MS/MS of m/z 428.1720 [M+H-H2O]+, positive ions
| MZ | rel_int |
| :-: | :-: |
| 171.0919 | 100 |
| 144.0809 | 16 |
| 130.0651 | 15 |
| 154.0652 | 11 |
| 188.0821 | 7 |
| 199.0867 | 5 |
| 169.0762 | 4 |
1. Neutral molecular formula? C24H23N5O4
2. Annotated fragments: 199.0867 C12H11N2O+, 188.0821 C10H10N3O+, 171.0919 C11H11N2+, 169.0762 C11H9N2+, 154.0652 C11H8N+, 144.0809 C10H10N+, 130.0651 C9H8N+
3. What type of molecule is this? Organoheterocyclic compounds > Diazanaphthalenes > Benzodiazines
4. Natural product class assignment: Alkaloids; Anthranilic acid alkaloids; Quinazoline alkaloids
5. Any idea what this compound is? Fumiquinazoline a
6. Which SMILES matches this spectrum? c1cccc2c1C(O)(CC1C(=O)NC(C)c3nc4ccccc4c(=O)n31)C1NC(C)C(=O)N21
7. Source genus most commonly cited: Aspergillus
8. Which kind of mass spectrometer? Orbitrap ID-X
9. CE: NCE 60%
